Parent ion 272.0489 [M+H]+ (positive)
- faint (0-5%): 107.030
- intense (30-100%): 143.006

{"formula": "C12H11ClFNO3", "smiles": "O=C(Cc1c(F)cccc1Cl)NC1(C(=O)O)CC1", "instrument": "Bruker timsTOF Pro 2", "collision_energy": "40 eV", "ccs": "151.5"}
